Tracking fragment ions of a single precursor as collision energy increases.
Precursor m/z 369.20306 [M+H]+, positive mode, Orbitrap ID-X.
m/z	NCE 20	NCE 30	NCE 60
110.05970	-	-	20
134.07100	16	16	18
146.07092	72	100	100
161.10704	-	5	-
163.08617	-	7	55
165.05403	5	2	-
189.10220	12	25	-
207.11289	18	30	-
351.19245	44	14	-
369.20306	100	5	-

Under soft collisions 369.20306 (C19H25N6O2+) leads; under hard collisions 146.07092 (C8H8N3+) leads.
{"fragments": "351.19245 C19H23N6O+, 207.11289 C11H15N2O2+, 189.10220 C11H13N2O+, 163.08617 C9H11N2O+, 146.07092 C8H8N3+, 134.07100 C7H8N3+", "formula": "C19H24N6O2", "smiles": "CCn1nc2c(c1C(=O)NCc1nnc3ccc(C)cn13)CC(C)OC2C"}
